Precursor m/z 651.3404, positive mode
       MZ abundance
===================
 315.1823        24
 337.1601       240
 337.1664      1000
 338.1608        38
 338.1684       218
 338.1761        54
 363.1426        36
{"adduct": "[2M+Na]+", "formula": "C17H22N4O2", "instrument": "Bruker timsTOF Pro 2", "collision_energy": "20 eV", "ccs": "253.1"}
